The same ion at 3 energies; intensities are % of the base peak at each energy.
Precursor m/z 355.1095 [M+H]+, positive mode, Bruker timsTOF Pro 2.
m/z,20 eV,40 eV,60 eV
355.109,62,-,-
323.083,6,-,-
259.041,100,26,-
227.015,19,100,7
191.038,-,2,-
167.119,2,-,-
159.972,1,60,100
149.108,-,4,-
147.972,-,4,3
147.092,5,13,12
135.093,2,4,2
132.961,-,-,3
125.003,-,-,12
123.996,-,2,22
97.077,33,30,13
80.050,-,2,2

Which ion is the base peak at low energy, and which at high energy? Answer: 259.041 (C11H13Cl2N2O+) and 159.972 (C6H4Cl2N+), respectively.
Give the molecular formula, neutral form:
C16H20Cl2N4O
Resolved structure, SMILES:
COC1CC(c2nc(C)c(C)[nH]2)N(Cc2ncc(Cl)cc2Cl)C1
